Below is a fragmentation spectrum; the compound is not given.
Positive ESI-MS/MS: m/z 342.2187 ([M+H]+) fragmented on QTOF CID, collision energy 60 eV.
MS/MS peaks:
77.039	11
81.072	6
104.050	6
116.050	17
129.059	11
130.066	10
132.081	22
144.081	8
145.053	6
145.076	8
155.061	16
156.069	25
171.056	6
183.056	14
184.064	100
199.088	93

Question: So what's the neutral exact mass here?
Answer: 341.2103
Question: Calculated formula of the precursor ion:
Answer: C20H28N3O2+
Question: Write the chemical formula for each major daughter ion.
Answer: 199.088 C12H11N2O+, 184.064 C11H8N2O+, 156.069 C10H8N2+, 155.061 C10H7N2+, 132.081 C9H10N+
Question: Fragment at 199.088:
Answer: C12H11N2O+
Question: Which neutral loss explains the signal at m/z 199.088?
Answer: C8H17NO
Question: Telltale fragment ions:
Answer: 77.039 = phenyl
Question: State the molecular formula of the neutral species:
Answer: C20H27N3O2
Question: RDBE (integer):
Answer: 9
Question: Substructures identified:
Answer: amide; alcohol; benzene ring; pyrazole
Question: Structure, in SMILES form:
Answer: C(=O)(NCC1(O)CCCCCC1)c1cnn(-c2ccccc2)c1CC
